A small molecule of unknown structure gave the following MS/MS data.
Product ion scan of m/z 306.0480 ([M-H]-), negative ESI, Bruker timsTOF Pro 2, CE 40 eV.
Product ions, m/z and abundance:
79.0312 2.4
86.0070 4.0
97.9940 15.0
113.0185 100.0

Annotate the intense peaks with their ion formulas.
113.0185 C4H5N2S-, 97.9940 C3H2N2S-, 86.0070 C3H4NS-
What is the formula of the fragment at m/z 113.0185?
C4H5N2S-
Assigned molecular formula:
C14H14ClN3OS
What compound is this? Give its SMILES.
Cc1cnc(NC(=O)NC2CCc3cc(Cl)ccc32)s1
